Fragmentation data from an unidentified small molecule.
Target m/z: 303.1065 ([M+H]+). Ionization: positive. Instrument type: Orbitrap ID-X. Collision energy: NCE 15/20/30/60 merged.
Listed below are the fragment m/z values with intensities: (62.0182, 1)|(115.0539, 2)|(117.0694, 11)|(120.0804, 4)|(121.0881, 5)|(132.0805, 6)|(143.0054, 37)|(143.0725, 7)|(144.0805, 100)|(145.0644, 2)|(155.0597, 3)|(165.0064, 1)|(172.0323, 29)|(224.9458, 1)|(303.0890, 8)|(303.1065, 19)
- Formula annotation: C17H16ClFN2
- What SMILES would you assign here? Fc1cccc(Cl)c1CNCCc1c[nH]c2ccccc12
